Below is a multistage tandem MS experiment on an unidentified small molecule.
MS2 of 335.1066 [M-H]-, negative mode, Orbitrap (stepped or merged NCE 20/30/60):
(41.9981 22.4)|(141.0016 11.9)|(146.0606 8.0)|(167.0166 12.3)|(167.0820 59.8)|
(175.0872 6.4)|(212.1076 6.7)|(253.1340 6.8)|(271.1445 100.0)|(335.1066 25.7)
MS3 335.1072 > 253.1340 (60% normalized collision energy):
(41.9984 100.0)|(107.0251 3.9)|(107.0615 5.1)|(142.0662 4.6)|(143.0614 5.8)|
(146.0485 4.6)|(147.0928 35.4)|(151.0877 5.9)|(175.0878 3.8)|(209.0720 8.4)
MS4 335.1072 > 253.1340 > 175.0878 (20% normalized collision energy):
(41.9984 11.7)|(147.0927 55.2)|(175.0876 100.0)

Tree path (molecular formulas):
C16H19N2O4S- -(H2O3S)-> C16H17N2O- -(C6H6)-> C10H11N2O-
Formula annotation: C16H20N2O4S
Resolved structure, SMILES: CNC(=O)C1(NC(=O)C2Cc3ccccc3S2(=O)=O)CCCC1
